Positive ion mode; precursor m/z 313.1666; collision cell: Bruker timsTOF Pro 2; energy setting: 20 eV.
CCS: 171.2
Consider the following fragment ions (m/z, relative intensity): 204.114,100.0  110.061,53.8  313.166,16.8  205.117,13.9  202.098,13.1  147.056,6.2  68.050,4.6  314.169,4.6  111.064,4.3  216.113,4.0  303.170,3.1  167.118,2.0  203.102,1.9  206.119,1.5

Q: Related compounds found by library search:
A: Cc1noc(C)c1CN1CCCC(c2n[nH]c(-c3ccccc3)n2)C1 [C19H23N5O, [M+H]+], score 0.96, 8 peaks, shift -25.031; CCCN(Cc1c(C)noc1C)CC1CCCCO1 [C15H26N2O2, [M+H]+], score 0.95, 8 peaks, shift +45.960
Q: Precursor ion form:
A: [M+H]+
Q: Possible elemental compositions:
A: C17H20N4O2 (+2.2 ppm), C14H24ClF3N2 (+4.2 ppm), C12H26FN2O4P (-6.7 ppm), C14H24N4O2S (-8.6 ppm), C15H30Cl2O2 (-9.5 ppm); 31 CHNOPSFCl formulas within 10 ppm
Q: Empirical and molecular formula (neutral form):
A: C17H20N4O2
Q: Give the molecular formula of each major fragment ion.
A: 204.114 C11H14N3O+; 202.098 C11H12N3O+; 110.061 C6H8NO+
Q: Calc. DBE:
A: 10
Q: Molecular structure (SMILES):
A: c12ccccc1nc(CN(CC)Cc1c(C)noc1C)[nH]c2=O
